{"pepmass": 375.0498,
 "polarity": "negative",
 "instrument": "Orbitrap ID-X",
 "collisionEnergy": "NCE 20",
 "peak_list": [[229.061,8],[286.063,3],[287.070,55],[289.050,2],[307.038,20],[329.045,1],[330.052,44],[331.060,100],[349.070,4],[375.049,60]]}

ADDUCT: [M-H]-
NEUTRAL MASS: 376.0583
FORMULA: C21H12O7
PRECURSOR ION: C21H11O7-
FRAGMENTS: 331.060 C20H11O5-; 330.052 C20H10O5-; 307.038 C21H7O3-; 287.070 C19H11O3-
CLASS: Benzopyrans / 1-benzopyrans
SMILES: O=C(O)c1ccc2c(c1)C(=O)OC21c2ccc(O)cc2Oc2cc(O)ccc21
NAME: 5-Carboxyfluorescein
